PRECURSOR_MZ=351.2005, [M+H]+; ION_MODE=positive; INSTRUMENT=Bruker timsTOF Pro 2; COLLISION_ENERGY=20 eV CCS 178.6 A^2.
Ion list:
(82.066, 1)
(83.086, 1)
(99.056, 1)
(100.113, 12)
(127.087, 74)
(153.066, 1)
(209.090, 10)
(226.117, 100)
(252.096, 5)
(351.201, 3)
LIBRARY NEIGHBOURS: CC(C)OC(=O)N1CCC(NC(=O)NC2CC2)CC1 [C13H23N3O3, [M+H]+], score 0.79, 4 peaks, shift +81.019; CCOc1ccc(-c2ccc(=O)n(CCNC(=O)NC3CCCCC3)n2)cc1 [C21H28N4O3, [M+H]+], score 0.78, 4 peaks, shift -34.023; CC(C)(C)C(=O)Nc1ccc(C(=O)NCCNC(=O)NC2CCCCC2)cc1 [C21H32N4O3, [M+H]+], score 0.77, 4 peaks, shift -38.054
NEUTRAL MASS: 350.1930
FORMULA: C15H25F3N4O2
PRECURSOR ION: C15H26F3N4O2+
FRAGMENTS: 252.096 C9H13F3N3O2+; 226.117 C8H15F3N3O+; 209.090 C8H12F3N2O+; 127.087 C6H11N2O+; 100.113 C6H14N+
RDBE: 4
SMILES: FC(F)(F)CNC(=O)N1CCC(NC(=O)NC2CCCCC2)CC1
